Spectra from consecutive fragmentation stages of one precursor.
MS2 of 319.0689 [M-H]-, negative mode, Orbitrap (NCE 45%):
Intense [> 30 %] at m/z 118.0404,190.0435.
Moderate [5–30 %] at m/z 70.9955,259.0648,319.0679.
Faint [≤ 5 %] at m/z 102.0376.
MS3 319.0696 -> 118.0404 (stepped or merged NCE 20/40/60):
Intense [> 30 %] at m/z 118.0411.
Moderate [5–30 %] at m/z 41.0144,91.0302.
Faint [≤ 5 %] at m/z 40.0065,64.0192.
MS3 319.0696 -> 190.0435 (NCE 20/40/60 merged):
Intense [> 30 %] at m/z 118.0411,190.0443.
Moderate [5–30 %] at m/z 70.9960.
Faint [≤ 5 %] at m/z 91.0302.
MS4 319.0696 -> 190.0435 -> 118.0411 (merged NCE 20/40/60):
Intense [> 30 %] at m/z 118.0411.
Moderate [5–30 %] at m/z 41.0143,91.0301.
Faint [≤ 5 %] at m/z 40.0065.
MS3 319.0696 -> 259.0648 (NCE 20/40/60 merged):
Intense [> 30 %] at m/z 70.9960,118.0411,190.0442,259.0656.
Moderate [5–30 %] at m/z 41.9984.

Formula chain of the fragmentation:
C14H15N4OS2- -(C5H7NOS)-> C9H8N3S-
C14H15N4OS2- -(C2H4S)-> C12H11N4OS-
Elemental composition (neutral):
C14H16N4OS2
Name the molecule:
N-[4-METHYL-5-(THIOMORPHOLINE-4-CARBONYL)-1,3-THIAZOL-2-YL]PYRIDIN-2-AMINE
Assigned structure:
Cc1nc(Nc2ccccn2)sc1C(=O)N1CCSCC1
